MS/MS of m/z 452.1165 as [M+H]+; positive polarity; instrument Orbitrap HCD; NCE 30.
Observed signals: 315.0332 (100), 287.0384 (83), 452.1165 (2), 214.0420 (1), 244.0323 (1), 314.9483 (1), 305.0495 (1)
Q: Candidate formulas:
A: C24H19ClFN3O3 (-1.5 ppm), C13H23F6NO7S (-1.6 ppm), C12H21F3N5O8P (+2.7 ppm), C19H21F4NO5S (+3.5 ppm); 139 CHNOPSFCl formulas within 5 ppm
Q: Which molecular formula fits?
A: C24H19ClFN3O3
Q: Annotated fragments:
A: 315.0332 C16H9ClFN2O2+; 287.0384 C15H9ClFN2O+
Q: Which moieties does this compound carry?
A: amide; benzene ring; pyrimidine; aryl fluoride; aryl chloride
Q: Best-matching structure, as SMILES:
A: CCOc1ccccc1NC(=O)Cn1c(=O)nc(-c2ccccc2F)c2cc(Cl)ccc21
